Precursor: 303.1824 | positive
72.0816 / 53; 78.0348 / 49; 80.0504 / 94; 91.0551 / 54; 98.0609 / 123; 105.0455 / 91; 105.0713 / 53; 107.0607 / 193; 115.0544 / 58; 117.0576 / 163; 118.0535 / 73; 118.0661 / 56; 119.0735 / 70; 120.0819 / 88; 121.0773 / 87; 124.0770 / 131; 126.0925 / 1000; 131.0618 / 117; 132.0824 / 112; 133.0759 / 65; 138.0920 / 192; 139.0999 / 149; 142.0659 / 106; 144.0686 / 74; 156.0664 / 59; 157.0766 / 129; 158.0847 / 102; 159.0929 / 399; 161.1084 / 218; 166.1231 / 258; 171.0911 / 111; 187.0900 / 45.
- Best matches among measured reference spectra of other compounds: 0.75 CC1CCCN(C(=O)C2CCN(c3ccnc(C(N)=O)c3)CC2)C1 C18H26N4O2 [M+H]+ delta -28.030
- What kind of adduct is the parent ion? [M+H]+
- What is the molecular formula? C16H22N4O2
- Determine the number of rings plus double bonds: 8
- What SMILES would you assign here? NC(=O)c1cc(N2CCC(C(=O)N3CCCC3)CC2)ccn1
- Which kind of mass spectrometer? Bruker timsTOF Pro 2
- Collision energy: 60 eV
- Collision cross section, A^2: 177.3
